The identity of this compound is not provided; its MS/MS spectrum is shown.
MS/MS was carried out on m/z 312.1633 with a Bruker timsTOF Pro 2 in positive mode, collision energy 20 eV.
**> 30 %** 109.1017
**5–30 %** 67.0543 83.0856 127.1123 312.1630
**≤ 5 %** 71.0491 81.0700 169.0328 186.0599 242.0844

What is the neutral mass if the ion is [M+H]+? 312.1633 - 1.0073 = 311.1560 Da.
24 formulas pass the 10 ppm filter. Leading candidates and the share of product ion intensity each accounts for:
C9H25N7OS2 -0.6 ppm, 98%
C16H25NO3S +1.6 ppm, 98%
C11H26ClN5OS +4.4 ppm, 100%
Fragments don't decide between C16H25NO3S and C11H26ClN5OS here. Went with C16H25NO3S (+1.6 ppm, RDBE 5).
The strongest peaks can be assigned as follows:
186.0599 C8H12NO2S+, loss of C8H14O
169.0328 C8H9O2S+, loss of C8H17NO
127.1123 C8H15O+, loss of C8H11NO2S
109.1017 C8H13+, loss of C8H13NO3S
83.0856 C6H11+, loss of C10H15NO3S
71.0491 C4H7O+, loss of C12H19NO2S
67.0543 C5H7+, loss of C11H19NO3S
Fragment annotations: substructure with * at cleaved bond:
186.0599 *NS(=O)(=O)c1cc(C)ccc1C
169.0328 *S(=O)(=O)c1cc(C)ccc1C
127.1123 *C1CCOC(C(C)C)C1
71.0491 *OC(*)C(C)C
The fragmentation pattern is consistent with Cc1ccc(C)c(S(=O)(=O)NC2CCOC(C(C)C)C2)c1, formula C16H25NO3S.
